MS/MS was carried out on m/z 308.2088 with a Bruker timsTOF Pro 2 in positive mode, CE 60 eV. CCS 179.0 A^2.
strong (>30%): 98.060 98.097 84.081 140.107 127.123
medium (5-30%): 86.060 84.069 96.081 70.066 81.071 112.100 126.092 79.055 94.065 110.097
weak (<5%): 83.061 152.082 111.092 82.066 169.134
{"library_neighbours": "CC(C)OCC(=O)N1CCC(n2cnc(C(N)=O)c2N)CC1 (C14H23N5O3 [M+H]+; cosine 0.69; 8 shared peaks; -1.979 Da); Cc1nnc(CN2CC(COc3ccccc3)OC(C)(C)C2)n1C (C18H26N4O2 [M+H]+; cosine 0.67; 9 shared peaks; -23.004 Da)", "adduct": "[M+H]+", "formula": "C15H25N5O2", "fragments": "140.107 C8H14NO+, 127.123 C7H15N2+, 98.097 C6H12N+, 98.060 C5H8NO+, 96.081 C6H10N+, 86.060 C4H8NO+, 84.081 C5H10N+, 84.069 C4H8N2+", "smiles": "CC(=O)N1CCN(Cc2nnc(N3CCCC3)o2)CC1(C)C"}
